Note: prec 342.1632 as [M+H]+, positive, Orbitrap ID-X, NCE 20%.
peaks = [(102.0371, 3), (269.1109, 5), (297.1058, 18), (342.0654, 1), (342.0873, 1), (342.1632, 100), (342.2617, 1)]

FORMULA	C19H23N3OS
SMILES	Cc1cccc(-c2nc3c(c(SCC(=O)N(C)C)n2)CCCC3)c1
